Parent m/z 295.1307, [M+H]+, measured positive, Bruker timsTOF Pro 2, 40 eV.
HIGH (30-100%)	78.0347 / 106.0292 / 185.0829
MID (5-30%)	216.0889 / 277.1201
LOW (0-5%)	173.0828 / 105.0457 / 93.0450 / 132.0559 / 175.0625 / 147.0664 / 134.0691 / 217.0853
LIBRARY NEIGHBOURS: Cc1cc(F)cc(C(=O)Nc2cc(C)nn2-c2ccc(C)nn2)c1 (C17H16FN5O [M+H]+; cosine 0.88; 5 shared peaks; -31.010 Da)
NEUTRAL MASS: 294.1229
CANDIDATE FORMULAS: C13H23ClO5 (+0.1 ppm), C12H23FN2OS2 (-0.5 ppm), C12H23O6P (+0.7 ppm), C15H14N6O (+1.7 ppm), C12H15FN6O2 (-2.1 ppm); 33 CHNOPSFCl formulas within 10 ppm
FORMULA: C15H14N6O
PRECURSOR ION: C15H15N6O+
FRAGMENTS: 277.1201 C15H13N6+; 216.0889 C10H10N5O+; 185.0829 C10H9N4+; 173.0828 C9H9N4+; 106.0292 C6H4NO+; 105.0457 C6H5N2+; 78.0347 C5H4N+
SMILES: Cc1ccc(-n2nc(C)cc2NC(=O)c2cccnc2)nn1
